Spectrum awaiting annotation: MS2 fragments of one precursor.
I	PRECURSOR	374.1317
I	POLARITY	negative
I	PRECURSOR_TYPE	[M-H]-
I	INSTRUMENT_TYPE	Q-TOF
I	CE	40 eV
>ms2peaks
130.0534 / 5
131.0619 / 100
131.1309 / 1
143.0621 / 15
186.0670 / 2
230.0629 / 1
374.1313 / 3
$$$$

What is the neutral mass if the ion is [M-H]-? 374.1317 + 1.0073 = 375.1390 Da.
Elemental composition C22H18FN3O2 (+1.8 ppm, RDBE 15), picked from 100 formulas within 10 ppm.
Product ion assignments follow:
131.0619 C8H7N2-, loss of C14H10FNO2
130.0534 C8H6N2-, loss of C14H11FNO2
Fragment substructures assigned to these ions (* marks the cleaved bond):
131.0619 *Cc1nc2ccccc2[nH]1
130.0534 *Cc1nc2ccccc2[nH]1
The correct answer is N-[2-(1H-1,3-benzodiazol-2-yl)ethyl]-4-(4-fluorophenoxy)benzamide, C22H18FN3O2, SMILES O=C(NCCc1nc2ccccc2[nH]1)c1ccc(Oc2ccc(F)cc2)cc1.
